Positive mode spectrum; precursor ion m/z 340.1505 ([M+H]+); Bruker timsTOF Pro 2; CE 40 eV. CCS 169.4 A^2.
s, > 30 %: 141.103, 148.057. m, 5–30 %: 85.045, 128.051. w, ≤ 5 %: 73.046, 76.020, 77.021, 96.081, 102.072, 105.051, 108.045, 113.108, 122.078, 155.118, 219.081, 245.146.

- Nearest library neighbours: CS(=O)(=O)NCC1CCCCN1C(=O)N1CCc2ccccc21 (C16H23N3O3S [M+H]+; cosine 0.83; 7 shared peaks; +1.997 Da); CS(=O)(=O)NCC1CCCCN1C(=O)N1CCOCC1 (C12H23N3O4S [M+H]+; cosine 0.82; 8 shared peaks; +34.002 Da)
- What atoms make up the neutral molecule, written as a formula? C13H23F2N3O3S
- Major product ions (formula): 245.146 C12H19F2N2O+; 148.057 C6H8F2NO+; 141.103 C7H13N2O+; 122.078 C5H10F2N+; 102.072 C5H9FN+; 85.045 C5H6F+
- Inferred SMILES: O=S(C)(=O)NCC1CCCCN1C(=O)N1CCC(F)(F)CC1
- Exam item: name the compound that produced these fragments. N-{[1-(4,4-difluoropiperidine-1-carbonyl)piperidin-2-yl]methyl}methanesulfonamide
